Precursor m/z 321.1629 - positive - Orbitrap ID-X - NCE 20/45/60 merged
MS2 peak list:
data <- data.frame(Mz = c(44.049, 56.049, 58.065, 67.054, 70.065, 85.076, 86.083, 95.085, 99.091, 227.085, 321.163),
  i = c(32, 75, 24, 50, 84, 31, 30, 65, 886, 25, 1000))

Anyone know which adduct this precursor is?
[M+H]+
How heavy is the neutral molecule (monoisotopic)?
320.1558
Precursor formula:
C17H25N2O2S+
Top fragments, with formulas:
99.091 C5H11N2+, 95.085 C7H11+, 70.065 C4H8N+, 67.054 C5H7+, 56.049 C3H6N+
Peak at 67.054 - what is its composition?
C5H7+
Which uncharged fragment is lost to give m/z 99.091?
C12H14O2S
Determine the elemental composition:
C17H24N2O2S
DBE:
7
Functional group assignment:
tertiary amine; sulfonamide; benzene ring; piperazine
Proposed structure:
O=S(=O)(c1ccccc1)N1CCN(CC2CC=CCC2)CC1
